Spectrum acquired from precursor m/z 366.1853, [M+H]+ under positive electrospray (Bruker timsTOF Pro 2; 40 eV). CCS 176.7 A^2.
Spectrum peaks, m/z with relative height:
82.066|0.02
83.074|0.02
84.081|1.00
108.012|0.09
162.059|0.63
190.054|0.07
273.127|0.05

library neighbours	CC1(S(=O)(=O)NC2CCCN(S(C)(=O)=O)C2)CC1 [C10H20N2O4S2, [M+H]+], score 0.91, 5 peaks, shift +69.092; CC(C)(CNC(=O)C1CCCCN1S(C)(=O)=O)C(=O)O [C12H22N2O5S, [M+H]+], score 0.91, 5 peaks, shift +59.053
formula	C18H27N3O3S
precursor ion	C18H28N3O3S+
fragments	273.127 C12H21N2O3S+; 190.054 C7H12NO3S+; 162.059 C6H12NO2S+; 108.012 C2H6NO2S+; 84.081 C5H10N+
smiles	CS(=O)(=O)N1CCC(C(=O)N2CCCC(Nc3ccccc3)C2)CC1
